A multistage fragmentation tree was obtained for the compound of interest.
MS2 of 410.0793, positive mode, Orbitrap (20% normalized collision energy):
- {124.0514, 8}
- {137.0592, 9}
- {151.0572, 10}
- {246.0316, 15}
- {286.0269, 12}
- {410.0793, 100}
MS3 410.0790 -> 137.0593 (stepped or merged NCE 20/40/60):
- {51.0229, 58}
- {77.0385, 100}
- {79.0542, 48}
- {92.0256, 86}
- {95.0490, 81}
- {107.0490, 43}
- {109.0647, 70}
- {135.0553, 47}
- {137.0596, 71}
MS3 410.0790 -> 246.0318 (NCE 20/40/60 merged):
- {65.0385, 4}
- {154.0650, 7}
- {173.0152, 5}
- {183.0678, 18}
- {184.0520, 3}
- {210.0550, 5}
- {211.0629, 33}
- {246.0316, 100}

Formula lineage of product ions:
C22H17ClNO5+ -(C14H8ClNO3)-> C8H9O2+
C22H17ClNO5+ -(C9H8O3)-> C13H9ClNO2+
Question: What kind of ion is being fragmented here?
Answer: [M+H]+
Question: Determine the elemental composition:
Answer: C22H16ClNO5
Question: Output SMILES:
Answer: COc1ccc(OCC(=O)Nc2ccc3c(=O)c4cccc(Cl)c4oc3c2)cc1
